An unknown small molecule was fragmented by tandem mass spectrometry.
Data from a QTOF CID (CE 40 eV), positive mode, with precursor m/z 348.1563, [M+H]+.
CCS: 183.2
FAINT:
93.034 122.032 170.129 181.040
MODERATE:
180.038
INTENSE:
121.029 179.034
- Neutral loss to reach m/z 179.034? C8H15N3O
- Molecular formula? C17H21N3O5
- List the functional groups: carboxylic acid; amide; urea; benzene ring; piperidine
- Inferred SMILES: C1CCC(N2CCNC2=O)CN1C(=O)c1ccc(OCC(=O)O)cc1
